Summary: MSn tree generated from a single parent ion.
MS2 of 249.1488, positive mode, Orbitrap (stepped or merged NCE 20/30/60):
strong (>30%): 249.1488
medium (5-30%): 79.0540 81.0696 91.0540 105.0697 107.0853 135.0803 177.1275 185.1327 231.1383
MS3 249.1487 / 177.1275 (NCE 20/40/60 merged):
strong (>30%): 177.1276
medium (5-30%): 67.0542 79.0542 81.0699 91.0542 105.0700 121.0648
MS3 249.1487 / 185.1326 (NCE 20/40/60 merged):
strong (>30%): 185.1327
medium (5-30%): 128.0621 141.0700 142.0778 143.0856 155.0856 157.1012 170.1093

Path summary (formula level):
C15H21O3+, minus C3H4O2 gives C12H17O+
C15H21O3+, minus CH4O3 gives C14H17+
1. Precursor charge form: [M+H]+
2. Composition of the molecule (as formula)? C15H20O3
3. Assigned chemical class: Prenol lipids / Sesquiterpenoids
4. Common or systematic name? Rupestonic acid
5. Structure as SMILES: C=C(C(=O)O)C1CCC(C)C2CC(=O)C(C)=C2C1
6. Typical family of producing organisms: Asteraceae
